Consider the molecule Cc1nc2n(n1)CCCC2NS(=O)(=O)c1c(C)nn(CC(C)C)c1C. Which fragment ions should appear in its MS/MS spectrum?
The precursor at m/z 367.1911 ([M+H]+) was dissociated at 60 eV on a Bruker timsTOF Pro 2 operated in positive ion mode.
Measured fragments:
LARGE (30-100%): 68.050; 136.088; 159.023
MEDIUM (5-30%): 69.045; 95.061; 97.077; 109.077; 151.123
CCS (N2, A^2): 190.0
